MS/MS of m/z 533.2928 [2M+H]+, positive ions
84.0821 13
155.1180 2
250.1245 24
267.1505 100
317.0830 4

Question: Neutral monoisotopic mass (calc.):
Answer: 266.1431
Question: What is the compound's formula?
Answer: C14H19FN2O2
Question: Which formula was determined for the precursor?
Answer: C28H39F2N4O4+
Question: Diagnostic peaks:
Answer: 84.0821 = tetrahydropyridinium (piperidine type)
Question: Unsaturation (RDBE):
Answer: 6
Question: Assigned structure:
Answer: NC1CCCN(C(=O)CCOc2ccccc2F)C1
Question: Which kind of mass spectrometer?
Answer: Bruker timsTOF Pro 2
Question: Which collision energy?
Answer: 20/40/60 eV combined
Question: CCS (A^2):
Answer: 213.3
